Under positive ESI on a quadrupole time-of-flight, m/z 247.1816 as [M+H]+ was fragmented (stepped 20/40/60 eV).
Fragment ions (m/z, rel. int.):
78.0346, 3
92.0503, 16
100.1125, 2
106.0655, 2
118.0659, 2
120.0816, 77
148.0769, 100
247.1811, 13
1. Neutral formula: C15H22N2O
2. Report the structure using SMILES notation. CN(C(=O)CCCc1ccccn1)C1CCCC1
